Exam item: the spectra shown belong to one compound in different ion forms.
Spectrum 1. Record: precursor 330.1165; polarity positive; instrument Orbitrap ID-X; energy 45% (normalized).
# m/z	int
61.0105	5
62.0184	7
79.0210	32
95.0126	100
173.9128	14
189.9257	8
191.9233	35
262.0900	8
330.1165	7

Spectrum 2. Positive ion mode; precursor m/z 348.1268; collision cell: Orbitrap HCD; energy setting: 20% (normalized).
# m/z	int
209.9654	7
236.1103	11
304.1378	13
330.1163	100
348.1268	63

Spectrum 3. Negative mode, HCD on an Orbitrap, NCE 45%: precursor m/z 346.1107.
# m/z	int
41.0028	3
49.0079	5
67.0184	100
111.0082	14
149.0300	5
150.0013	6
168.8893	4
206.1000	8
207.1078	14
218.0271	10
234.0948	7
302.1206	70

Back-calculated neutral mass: 347.1198 from 330.1165 as [M+H-H2O]+; 347.1195 from 348.1268 as [M+H]+; 347.1180 from 346.1107 as [M-H]-.
Question: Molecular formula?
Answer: C18H21NO4S
Question: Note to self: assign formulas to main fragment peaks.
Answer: from the [M+H]+ precursor, 330.1163 C18H20NO3S+, 304.1378 C17H22NO2S+, 236.1103 C13H18NOS+
Question: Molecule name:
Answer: CaCCinh-A01
Question: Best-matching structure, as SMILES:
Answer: CC(C)(C)C1CCc2c(sc(NC(=O)c3ccco3)c2C(=O)O)C1
